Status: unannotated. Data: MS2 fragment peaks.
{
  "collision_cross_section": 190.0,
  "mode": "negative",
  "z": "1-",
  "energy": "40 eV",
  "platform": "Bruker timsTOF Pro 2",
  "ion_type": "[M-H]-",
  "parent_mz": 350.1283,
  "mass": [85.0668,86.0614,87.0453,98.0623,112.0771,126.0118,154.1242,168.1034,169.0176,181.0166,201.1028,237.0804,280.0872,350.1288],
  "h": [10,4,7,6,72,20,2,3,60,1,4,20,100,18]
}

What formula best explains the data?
C17H22ClN3O3
Structure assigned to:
N-(3-carbamoyl-4-chlorophenyl)-1-(2-methylpropanoyl)piperidine-3-carboxamide
Structure, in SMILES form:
CC(C)C(=O)N1CCCC(C(=O)Nc2ccc(Cl)c(C(N)=O)c2)C1
